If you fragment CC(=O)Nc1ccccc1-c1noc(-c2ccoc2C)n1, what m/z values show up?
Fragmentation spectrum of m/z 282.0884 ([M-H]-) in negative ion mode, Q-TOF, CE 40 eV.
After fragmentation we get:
81.035,0.40 "C5H5O-";
117.046,0.04 "C7H5N2-";
125.025,0.22;
133.041,0.03 "C7H5N2O-";
142.041,0.07 "C8H4N3-";
156.057,0.04 "C9H6N3-";
158.073,0.03 "C9H8N3-";
159.057,1.00
CCS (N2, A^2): 165.2
